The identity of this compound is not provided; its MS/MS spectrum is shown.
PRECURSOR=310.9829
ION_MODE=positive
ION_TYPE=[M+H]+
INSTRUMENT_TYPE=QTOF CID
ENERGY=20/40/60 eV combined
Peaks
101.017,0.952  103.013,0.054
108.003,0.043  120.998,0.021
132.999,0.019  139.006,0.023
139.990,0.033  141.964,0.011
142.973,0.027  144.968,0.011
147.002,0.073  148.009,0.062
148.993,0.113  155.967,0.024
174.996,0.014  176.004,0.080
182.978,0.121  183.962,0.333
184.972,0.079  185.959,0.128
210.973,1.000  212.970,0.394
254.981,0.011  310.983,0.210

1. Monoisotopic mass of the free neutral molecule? 309.9750
2. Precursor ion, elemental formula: C11H8ClN4OS2+
3. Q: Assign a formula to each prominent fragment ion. 210.973 C8H4ClN2OS+; 182.978 C7H4ClN2S+; 148.009 C7H4N2S+; 147.002 C7H3N2S+; 101.017 C3H5N2S+
4. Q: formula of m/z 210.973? C8H4ClN2OS+
5. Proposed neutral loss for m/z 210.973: C3H4N2S
6. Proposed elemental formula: C11H7ClN4OS2
7. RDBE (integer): 10
8. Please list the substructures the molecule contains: amide, benzene ring, thiazole, aryl chloride
9. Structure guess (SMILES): Cc1nnsc1C(=O)Nc1nc2ccc(Cl)cc2s1
10. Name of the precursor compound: N-(6-chloro-1,3-benzothiazol-2-yl)-4-methyl-1,2,3-thiadiazole-5-carboxamide
